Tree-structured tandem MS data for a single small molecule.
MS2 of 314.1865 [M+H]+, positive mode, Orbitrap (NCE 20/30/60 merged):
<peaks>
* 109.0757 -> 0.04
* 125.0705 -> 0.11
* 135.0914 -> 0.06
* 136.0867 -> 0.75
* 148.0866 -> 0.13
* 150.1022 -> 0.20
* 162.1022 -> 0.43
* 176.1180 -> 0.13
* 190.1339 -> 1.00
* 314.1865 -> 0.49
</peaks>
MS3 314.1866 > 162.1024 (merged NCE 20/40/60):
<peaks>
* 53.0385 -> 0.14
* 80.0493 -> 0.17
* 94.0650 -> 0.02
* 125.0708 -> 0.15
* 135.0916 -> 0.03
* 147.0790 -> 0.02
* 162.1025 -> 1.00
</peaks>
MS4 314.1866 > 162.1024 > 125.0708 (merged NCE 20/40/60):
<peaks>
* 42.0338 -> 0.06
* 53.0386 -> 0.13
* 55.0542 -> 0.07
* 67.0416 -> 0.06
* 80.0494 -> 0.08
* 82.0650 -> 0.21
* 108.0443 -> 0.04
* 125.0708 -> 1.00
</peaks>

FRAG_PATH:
C18H24N3O2+ -(C9H12O2)-> C9H12N3+
FORMULA	C18H23N3O2
SMILES	COc1ccc(OC2CCN(c3ncc(C)c(C)n3)CC2)cc1
